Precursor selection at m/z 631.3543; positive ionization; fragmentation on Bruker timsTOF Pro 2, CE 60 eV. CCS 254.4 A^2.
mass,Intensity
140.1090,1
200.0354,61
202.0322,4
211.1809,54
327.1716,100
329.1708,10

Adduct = [2M+Na]+
Formula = C14H28N2O3S
Groups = sulfone; urea; piperidine
Smiles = CCS(=O)(=O)CC(C)NC(=O)N1CCC(C(C)C)CC1
Name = N-[1-(ethanesulfonyl)propan-2-yl]-4-(propan-2-yl)piperidine-1-carboxamide
